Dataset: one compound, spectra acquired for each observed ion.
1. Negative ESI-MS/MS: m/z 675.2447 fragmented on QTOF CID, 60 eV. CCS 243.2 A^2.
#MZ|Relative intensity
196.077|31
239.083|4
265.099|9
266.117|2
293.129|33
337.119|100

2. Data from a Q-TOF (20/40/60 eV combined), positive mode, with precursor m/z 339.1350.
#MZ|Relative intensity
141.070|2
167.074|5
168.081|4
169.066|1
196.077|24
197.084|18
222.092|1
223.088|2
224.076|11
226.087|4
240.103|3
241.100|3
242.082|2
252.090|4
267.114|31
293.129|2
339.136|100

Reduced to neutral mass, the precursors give 338.1260 from 675.2447 as [2M-H]-, 338.1277 from 339.1350 as [M+H]+.
1. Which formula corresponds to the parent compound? C19H18N2O4
2. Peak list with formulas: from the [M+H]+ precursor, 267.114 C16H15N2O2+, 197.084 C13H11NO+, 196.077 C13H10NO+, 168.081 C12H10N+, 167.074 C12H9N+
3. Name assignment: (1s,3s)-3-[5-(2,3-dihydro-1-benzofuran-5-yl)pyridine-3-amido]cyclobutane-1-carboxylic acid
4. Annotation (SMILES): c12cc(-c3cncc(C(=O)NC4CC(C(=O)O)C4)c3)ccc1OCC2
